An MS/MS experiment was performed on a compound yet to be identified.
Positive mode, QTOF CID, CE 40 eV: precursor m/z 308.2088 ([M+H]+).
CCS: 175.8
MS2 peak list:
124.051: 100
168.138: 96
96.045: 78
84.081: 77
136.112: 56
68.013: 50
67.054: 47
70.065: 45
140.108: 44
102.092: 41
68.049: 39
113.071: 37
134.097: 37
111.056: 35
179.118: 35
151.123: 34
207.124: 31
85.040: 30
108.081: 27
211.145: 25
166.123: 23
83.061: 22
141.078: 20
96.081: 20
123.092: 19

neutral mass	307.2008
precursor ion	C15H26N5O2+
fragments	168.138 C10H18NO+, 136.112 C9H14N+, 124.051 C5H6N3O+, 96.045 C5H6NO+, 84.081 C5H10N+
diagnostic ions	70.065 = pyrrolinium (proline/pyrrolidine immonium)
formula	C15H25N5O2
rdbe	6
groups	amide; methoxy; tertiary amine; pyrrolidine
smiles	CCn1nncc1C(=O)NC1CCCC1N1CCC(OC)C1
